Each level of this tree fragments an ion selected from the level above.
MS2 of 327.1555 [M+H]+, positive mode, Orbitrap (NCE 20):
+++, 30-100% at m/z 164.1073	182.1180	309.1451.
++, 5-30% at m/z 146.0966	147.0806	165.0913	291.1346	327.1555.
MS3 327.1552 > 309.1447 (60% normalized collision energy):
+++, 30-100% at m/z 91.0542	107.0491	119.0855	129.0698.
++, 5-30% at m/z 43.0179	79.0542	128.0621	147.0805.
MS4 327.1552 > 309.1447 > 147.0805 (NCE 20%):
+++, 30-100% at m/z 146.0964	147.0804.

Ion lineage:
C15H23N2O6+ -(H2O)-> C15H21N2O5+ -(C5H10N2O4)-> C10H11O+
FORMULA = C15H22N2O6
CLASS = Carboxylic acids and derivatives / Amino acids, peptides, and analogues
SMILES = C1C=CC(=O)C2(C(O)C(C)NC(=O)C(N)CC(O)C(=O)O)CC12
